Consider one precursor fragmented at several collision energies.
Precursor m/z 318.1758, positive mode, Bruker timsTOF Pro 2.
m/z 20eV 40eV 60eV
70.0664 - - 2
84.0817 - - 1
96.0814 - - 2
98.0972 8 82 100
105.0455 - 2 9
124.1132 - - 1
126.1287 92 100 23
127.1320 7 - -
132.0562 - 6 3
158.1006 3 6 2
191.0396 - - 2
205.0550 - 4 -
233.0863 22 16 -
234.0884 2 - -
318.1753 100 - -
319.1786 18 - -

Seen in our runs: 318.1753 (C16H24N5S+) tops the low-energy scan, 98.0972 (C6H12N+) tops the high-energy scan.
Question: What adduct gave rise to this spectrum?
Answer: [M+H]+
Question: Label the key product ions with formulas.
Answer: 233.0863 C11H13N4S+; 126.1287 C8H16N+; 98.0972 C6H12N+
Question: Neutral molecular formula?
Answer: C16H23N5S
Question: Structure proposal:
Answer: Cn1c(SCCCN2CCCCC2)nnc1-c1cccnc1
Question: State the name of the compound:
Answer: 3-(4-methyl-5-{[3-(piperidin-1-yl)propyl]sulfanyl}-4H-1,2,4-triazol-3-yl)pyridine
